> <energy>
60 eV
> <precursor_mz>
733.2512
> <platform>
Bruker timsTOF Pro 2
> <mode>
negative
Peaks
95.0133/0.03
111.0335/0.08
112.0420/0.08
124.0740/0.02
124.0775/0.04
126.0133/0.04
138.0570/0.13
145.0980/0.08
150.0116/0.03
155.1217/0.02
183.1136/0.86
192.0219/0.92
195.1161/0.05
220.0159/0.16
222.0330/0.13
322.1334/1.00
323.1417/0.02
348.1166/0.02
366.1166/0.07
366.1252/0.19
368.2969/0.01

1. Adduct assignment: [2M-H]-
2. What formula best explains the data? C17H22ClN3O4
3. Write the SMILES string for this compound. N1(c2ccc(Cl)cc2)CC(C(=O)N(CCN(C)C)CC(=O)O)CC1=O
